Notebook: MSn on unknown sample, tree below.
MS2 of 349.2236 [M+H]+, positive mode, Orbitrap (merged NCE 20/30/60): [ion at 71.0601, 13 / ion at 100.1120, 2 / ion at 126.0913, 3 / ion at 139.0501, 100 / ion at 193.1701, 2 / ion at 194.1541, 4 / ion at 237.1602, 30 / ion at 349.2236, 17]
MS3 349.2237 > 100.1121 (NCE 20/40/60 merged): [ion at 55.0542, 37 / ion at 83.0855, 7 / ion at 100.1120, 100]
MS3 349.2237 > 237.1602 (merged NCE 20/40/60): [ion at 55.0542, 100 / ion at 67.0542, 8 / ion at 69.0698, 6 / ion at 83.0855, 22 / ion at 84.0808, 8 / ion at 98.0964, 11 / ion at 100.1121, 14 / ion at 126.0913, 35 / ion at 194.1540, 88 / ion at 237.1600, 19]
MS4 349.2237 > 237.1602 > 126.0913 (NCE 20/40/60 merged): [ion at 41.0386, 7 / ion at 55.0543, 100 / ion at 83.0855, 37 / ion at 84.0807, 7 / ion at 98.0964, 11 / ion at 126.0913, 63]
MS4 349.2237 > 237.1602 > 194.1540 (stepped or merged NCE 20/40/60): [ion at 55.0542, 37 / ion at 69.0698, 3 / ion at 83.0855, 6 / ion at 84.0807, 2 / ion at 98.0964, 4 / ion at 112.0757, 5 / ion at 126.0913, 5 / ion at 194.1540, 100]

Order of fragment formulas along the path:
C18H29N4O3+ -(C12H15N3O3)-> C6H14N+
C18H29N4O3+ -(C5H8N2O)-> C13H21N2O2+ -(C6H9NO)-> C7H12NO+
C18H29N4O3+ -(C5H8N2O)-> C13H21N2O2+ -(CHNO)-> C12H20NO+
Formula: C18H28N4O3
Smiles: c1c(C(=O)N2CCC(C(=O)N3CCCC(C)C3)CC2)c(OC)nn1C
